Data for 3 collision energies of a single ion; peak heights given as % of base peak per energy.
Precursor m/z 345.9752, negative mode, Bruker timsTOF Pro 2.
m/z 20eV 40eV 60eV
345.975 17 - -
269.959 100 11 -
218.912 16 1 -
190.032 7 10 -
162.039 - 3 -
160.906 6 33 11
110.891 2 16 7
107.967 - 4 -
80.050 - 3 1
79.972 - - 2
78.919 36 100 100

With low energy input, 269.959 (C10H9BrNOS-) is the prominent product ion; with high energy input, 78.919 (Br-) is.
1. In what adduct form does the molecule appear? [M-H]-
2. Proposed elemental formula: C12H14BrNO4S
3. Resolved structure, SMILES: COCC1(C(=O)O)CCCN1C(=O)c1cc(Br)cs1
4. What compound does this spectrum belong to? 1-(4-bromothiophene-2-carbonyl)-2-(methoxymethyl)pyrrolidine-2-carboxylic acid
